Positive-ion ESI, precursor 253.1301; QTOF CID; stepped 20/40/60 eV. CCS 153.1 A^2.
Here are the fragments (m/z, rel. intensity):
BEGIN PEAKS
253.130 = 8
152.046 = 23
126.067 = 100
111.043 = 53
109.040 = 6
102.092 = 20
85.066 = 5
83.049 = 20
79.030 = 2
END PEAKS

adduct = [M+H]+
formula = C11H16N4O3
smiles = COc1cncnc1NC(=O)NCC1CCCO1
